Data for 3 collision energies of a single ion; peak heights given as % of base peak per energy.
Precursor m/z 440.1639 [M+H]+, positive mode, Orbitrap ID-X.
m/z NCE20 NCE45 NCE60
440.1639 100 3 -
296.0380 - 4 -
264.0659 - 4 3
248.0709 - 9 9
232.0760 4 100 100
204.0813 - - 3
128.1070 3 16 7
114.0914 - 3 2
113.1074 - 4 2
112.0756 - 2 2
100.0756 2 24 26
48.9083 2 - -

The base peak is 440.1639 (C23H26N3O4S+) when the collision energy is low and 232.0760 (C16H10NO+) when it is high.
Question: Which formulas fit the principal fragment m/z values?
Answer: 232.0760 C16H10NO+; 128.1070 C7H14NO+; 100.0756 C5H10NO+
Question: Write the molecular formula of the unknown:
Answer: C23H25N3O4S
Question: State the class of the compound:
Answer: Isoquinolones and derivatives
Question: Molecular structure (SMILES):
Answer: O=c1[nH]c2c(c3ccccc13)Cc1cc(S(=O)(=O)NCCCN3CCOCC3)ccc1-2
